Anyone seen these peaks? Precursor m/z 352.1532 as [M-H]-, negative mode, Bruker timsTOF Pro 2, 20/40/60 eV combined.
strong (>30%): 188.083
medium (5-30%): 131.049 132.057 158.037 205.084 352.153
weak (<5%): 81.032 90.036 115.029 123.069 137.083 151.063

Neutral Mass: 353.1600
Precursor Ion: C17H18N7O2-
Formula: C17H19N7O2
Name: N-[3-(5-{7-methyl-5H,6H,7H,8H-[1,2,4]triazolo[4,3-a]pyrazin-6-yl}-1,2,4-oxadiazol-3-yl)phenyl]propanamide
Smiles: CCC(=O)Nc1cccc(-c2noc(C3Cn4cnnc4CN3C)n2)c1
